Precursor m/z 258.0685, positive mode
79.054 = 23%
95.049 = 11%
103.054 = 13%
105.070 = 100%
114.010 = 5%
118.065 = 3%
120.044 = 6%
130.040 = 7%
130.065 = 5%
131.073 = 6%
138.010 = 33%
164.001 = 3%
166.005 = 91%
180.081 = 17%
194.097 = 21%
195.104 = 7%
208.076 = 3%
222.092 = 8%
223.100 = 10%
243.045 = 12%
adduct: [M+H]+
formula: C15H12ClNO
fragments: 243.045 C14H10ClNO+; 223.100 C15H13NO+; 194.097 C14H12N+; 180.081 C13H10N+; 166.005 C8H5ClNO+; 138.010 C7H5ClN+; 103.054 C8H7+; 79.054 C6H7+
rdbe: 10
groups: benzene ring; aryl chloride
smiles: Cc1ccc(C2=Nc3ccc(Cl)cc3OC2)cc1
instrument: Orbitrap ID-X
collision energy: NCE 60
